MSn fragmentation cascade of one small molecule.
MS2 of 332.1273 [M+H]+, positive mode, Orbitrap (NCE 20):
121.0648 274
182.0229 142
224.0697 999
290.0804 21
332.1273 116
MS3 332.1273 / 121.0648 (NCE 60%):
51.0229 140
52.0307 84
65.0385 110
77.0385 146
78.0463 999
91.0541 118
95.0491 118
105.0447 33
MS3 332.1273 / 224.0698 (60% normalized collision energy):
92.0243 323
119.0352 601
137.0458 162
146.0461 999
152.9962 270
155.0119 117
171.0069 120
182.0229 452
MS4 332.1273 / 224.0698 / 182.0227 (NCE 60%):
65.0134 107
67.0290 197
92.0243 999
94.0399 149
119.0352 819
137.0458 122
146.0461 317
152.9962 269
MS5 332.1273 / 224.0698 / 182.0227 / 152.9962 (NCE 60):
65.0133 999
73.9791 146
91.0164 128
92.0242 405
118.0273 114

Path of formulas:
C16H19ClN5O+, minus C8H10ClN5 gives C8H9O+
C16H19ClN5O+, minus C7H8O gives C9H11ClN5+, minus C3H6 gives C6H5ClN5+, minus CH3N gives C5H2ClN4+
formula	C16H18ClN5O
smiles	c1(Cl)nc(NCc2ccc(OC)cc2)c2ncn(C(C)C)c2n1
